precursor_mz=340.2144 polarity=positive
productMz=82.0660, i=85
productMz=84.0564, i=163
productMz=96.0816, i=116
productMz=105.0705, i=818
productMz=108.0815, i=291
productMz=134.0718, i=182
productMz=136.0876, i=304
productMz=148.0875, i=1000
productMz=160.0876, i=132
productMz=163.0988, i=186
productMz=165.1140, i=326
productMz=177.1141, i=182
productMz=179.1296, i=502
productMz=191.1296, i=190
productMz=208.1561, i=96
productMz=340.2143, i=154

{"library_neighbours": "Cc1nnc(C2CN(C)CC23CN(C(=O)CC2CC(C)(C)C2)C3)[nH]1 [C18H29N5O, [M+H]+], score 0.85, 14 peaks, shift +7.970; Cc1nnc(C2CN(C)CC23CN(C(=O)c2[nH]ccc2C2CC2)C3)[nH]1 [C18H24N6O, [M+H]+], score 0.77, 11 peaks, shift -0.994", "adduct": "[M+H]+", "neutral_mass": "339.2059", "candidate_formulas": "C16H26FN5O2 (+0.2 ppm), C16H34FNOS2 (+1.6 ppm), C19H25N5O (+3.6 ppm), C16H29N5OS (-6.4 ppm), C14H25F4N5 (+7.4 ppm); 20 CHNOPSFCl formulas within 10 ppm", "formula": "C19H25N5O", "fragments": "179.1296 C9H15N4+; 165.1140 C8H13N4+; 148.0875 C8H10N3+; 136.0876 C7H10N3+; 105.0705 C8H9+", "smiles": "Cc1nnc(C2CN(C)CC23CN(C(=O)Cc2ccccc2C)C3)[nH]1", "instrument": "Bruker timsTOF Pro 2", "collision_energy": "40 eV", "ccs": "187.1"}
